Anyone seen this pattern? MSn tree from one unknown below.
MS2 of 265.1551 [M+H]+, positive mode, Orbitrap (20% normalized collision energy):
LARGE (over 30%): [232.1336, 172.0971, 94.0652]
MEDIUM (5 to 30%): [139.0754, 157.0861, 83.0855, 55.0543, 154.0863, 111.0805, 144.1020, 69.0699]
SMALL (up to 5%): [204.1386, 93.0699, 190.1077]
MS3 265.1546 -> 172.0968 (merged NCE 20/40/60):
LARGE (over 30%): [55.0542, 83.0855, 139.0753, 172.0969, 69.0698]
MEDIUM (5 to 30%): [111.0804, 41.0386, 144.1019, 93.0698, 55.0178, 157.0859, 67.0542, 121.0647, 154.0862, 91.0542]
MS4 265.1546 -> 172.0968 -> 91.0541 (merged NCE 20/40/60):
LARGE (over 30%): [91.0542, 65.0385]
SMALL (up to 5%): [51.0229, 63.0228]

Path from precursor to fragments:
C14H21N2O3+ -(C6H7N)-> C8H14NO3+ -(CH7NO3)-> C7H7+
Q: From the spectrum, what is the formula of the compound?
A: C14H20N2O3
Q: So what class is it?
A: Benzenoids > Benzene and substituted derivatives
Q: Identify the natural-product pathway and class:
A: Amino acids and Peptides; Small peptides; Dipeptides
Q: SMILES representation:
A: O=C(CCCCCCC(=O)Nc1ccccc1)NO
Q: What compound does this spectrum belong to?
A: Vorinostat
